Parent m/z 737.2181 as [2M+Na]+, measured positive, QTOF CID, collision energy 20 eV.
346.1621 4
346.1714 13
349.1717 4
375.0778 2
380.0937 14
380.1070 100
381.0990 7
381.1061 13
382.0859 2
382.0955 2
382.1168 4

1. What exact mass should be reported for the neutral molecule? 357.1147
2. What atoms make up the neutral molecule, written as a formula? C18H19N3O3S
